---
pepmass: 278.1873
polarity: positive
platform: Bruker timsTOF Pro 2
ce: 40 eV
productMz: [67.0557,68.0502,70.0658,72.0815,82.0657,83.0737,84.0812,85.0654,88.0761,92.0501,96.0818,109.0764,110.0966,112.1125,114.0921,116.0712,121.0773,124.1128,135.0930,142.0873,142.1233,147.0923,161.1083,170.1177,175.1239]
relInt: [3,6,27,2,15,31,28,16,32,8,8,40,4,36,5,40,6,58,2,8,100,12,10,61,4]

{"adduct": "[M+H]+", "formula": "C15H23N3O2", "smiles": "CCC(C(=O)O)N1CCC(Nc2cccc(C)n2)CC1", "name": "2-{4-[(6-methylpyridin-2-yl)amino]piperidin-1-yl}butanoic acid"}
